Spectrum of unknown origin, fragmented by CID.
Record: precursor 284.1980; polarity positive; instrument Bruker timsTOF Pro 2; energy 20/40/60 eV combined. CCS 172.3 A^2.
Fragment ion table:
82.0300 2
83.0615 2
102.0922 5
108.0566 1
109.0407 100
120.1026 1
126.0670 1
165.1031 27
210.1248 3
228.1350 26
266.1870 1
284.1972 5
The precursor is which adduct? [M+H]+. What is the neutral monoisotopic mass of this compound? 283.1896. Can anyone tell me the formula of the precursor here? C14H26N3O3+. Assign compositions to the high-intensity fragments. 228.1350 C10H18N3O3+, 165.1031 C9H13N2O+, 109.0407 C5H5N2O+. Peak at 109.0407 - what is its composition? C5H5N2O+. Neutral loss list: C4H8 (butene) to 228.1350. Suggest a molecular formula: C14H25N3O3. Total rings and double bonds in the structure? 4. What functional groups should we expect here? amide, alcohol, pyrazole. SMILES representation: O=C(NC(CC)(CO)CO)c1cnn(C(C)(C)C)c1C.
